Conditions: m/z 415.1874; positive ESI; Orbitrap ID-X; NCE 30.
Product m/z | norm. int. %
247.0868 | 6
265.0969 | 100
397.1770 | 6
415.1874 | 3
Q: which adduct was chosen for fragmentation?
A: [M+H]+
Q: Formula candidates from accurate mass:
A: C15H32ClFN6S2 (-0.3 ppm), C23H22N6O2 (-0.7 ppm), C22H26N2O6 (+2.5 ppm); 67 CHNOPSFCl formulas within 5 ppm
Q: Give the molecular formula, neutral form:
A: C23H22N6O2
Q: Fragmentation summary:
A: 397.1770 C23H21N6O+; 247.0868 C16H11N2O+
Q: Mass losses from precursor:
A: H2O (water) to 397.1770
Q: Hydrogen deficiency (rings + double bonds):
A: 16
Q: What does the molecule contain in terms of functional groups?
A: amide, benzene ring, pyrazole
Q: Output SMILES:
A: CN(C)C(=O)Cn1ccc(NC(=O)c2cc(-c3ccccc3)n(-c3ccccc3)n2)n1
